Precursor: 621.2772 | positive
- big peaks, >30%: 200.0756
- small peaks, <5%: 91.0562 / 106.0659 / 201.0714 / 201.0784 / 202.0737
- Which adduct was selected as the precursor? [2M+H]+
- Empirical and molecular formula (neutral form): C15H22N2O3S
- Which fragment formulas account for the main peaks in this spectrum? 200.0756 C9H14NO2S+
- Enter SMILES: O=C(NCCS(=O)(=O)Cc1ccccc1)NC1CCCC1
- Instrument: Bruker timsTOF Pro 2
- Which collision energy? 40 eV
- Collision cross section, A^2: 242.8
